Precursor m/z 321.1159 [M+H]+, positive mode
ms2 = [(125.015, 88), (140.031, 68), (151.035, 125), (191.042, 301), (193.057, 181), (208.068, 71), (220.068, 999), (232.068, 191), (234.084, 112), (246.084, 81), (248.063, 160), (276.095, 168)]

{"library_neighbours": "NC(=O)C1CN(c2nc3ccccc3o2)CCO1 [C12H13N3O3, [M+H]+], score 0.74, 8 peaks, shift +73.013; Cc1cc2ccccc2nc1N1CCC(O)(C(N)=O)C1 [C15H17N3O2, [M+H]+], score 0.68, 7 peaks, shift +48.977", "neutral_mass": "320.1085", "candidate_formulas": "C15H14F2N4O2 (+0.4 ppm), C20H17ClN2 (+1.9 ppm), C10H15ClF2N8 (+3.1 ppm), C10H14F6N4O (+4.5 ppm), C13H19F2N2O3P (-4.7 ppm); 29 CHNOPSFCl formulas within 5 ppm", "formula": "C15H14F2N4O2", "precursor_ion": "C15H15F2N4O2+", "fragments": "276.095 C14H12F2N3O+, 232.068 C12H8F2N3+, 220.068 C11H8F2N3+, 193.057 C10H7F2N2+, 191.042 C10H5F2N2+", "rdbe": "10", "groups": "amide; benzene ring; morpholine; aryl fluoride", "smiles": "NC(=O)C1CN(c2ccc(-c3c(F)cccc3F)nn2)CCO1", "instrument": "Orbitrap ID-X", "collision_energy": "60% (normalized)"}
